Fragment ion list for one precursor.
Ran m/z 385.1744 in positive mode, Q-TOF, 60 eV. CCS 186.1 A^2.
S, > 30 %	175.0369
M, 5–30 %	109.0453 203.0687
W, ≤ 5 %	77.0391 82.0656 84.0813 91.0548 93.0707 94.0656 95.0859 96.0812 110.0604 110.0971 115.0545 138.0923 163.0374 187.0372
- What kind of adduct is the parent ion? [M+H]+
- What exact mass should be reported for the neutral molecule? 384.1661
- Which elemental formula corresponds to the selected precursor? C19H24F3N2O3+
- Can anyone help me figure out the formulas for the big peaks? 203.0687 C10H10F3O+
- Label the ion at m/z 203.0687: C10H10F3O+
- Precursor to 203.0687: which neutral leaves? C9H14N2O2
- Proposed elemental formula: C19H23F3N2O3
- Ring/double-bond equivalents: 8
- Substructures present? amide, lactam, benzene ring, trifluoromethyl
- Structure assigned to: 2-methyl-N-{6-oxo-5-azaspiro[3.5]nonan-9-yl}-2-[4-(trifluoromethoxy)phenyl]propanamide
- Structure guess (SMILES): CC(C)(C(=O)NC1CCC(=O)NC12CCC2)c1ccc(OC(F)(F)F)cc1
